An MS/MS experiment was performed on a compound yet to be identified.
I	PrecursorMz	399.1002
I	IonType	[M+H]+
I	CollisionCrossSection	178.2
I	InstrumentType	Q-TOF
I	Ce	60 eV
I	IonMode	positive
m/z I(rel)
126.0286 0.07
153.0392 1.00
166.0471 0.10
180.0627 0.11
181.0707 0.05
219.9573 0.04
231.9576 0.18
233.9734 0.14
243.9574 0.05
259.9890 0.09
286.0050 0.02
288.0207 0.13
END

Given [M+H]+, one obtains M = 399.1002 - 1.0073 = 398.0929 Da.
The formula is C17H21BrF2N4 (+2.9 ppm, RDBE 8).
Peak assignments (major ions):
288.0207 C12H13BrF2N+, loss of C5H9N3
259.9890 C10H9BrF2N+, loss of C7H13N3
243.9574 C9H5BrF2N+, loss of C8H17N3
233.9734 C8H7BrF2N+, loss of C9H15N3
231.9576 C8H5BrF2N+, loss of C9H17N3
219.9573 C7H5BrF2N+, loss of C10H17N3
Assign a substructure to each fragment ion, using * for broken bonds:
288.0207 *Cc1c(Br)cc(F)c(F)c1N1CCCCC1
233.9734 *CNCc1c(Br)cc(F)c(F)c1*
231.9576 *CNCc1c(Br)cc(F)c(F)c1*
219.9573 *NCc1c(Br)cc(F)c(F)c1*
Correct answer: Cn1ccc(CNCc2c(Br)cc(F)c(F)c2N2CCCCC2)n1 with formula C17H21BrF2N4
